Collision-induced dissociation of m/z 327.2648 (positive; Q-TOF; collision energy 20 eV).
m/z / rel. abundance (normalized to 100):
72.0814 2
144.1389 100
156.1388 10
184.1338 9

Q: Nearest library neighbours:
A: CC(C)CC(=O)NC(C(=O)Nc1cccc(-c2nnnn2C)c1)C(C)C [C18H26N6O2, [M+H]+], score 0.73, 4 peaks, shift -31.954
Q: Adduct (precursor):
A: [M+H]+
Q: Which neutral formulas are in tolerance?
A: C18H34N2O3 (+1.8 ppm), C16H31FN6 (-5.8 ppm), C13H32F2N6O (-9.3 ppm); 6 CHNOPSFCl formulas within 10 ppm
Q: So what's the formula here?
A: C18H34N2O3
Q: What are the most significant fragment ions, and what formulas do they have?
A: 184.1338 C10H18NO2+, 156.1388 C9H18NO+, 144.1389 C8H18NO+
Q: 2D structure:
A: CCC1(CO)CCN(C(=O)C(NC(=O)CC(C)C)C(C)C)CC1
Q: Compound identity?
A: N-{1-[4-ethyl-4-(hydroxymethyl)piperidin-1-yl]-3-methyl-1-oxobutan-2-yl}-3-methylbutanamide
